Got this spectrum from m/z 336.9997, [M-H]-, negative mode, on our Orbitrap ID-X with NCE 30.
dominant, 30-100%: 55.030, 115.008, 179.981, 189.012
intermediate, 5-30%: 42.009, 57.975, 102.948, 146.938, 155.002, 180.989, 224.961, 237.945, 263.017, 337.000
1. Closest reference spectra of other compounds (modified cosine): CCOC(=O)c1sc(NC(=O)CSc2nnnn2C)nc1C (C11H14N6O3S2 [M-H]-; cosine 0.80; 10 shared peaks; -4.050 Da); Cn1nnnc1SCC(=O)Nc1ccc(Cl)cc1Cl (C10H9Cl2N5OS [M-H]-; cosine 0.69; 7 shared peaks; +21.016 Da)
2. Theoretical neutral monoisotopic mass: 338.0078
3. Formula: C11H10N6OS3
4. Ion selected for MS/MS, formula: C11H9N6OS3-
5. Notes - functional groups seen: amide, thioether, thiophene, thiazole
6. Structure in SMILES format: Cn1nnnc1SCC(=O)Nc1nc(-c2cccs2)cs1
7. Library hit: 2-[(1-methyl-1H-tetraazol-5-yl)sulfanyl]-N-[4-(2-thienyl)-1,3-thiazol-2-yl]acetamide
